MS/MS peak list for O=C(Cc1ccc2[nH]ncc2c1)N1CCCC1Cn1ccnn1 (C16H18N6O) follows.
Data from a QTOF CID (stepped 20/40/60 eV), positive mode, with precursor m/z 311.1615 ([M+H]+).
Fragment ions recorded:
| MZ | relative abundance |
| ---: | ---: |
| 77.0394 | 0.021 |
| 84.0815 | 0.166 |
| 131.0608 | 0.450 |
| 242.1293 | 1.000 |
CCS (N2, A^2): 167.6
